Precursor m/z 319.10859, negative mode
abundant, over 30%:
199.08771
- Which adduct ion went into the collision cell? [M-H]-
- Predicted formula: C19H16N2O3
- What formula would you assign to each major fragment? 199.08771 C12H11N2O-
- Elucidated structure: c1(-c2ccccc2)c(C)n(-c2cccc(C(=O)O)c2)c(C)nc1=O
- Which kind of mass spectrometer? Orbitrap ID-X
- CE: NCE 60
